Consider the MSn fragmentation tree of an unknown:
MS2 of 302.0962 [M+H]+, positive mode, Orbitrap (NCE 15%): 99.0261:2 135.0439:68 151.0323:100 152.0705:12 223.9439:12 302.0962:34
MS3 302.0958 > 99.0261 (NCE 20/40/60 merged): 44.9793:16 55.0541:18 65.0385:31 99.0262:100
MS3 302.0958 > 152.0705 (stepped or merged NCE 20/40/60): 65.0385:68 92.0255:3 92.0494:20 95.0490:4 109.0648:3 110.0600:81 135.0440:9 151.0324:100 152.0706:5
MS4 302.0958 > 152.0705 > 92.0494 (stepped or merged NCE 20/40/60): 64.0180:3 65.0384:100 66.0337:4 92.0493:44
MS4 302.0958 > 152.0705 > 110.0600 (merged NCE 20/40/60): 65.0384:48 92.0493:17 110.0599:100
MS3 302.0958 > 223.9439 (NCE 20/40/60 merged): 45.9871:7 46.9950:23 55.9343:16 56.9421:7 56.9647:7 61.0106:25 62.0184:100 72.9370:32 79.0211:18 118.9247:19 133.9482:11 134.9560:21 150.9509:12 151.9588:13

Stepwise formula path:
C15H16N3O2S+ -(C7H6N2S)-> C8H10NO2+ -(C2H4O2)-> C6H6N+
C15H16N3O2S+ -(C7H6N2S)-> C8H10NO2+ -(C2H2O)-> C6H8NO+
1. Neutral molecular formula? C15H15N3O2S
2. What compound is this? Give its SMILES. COc1ccc(C(=O)NC(=S)Nc2ncccc2C)cc1
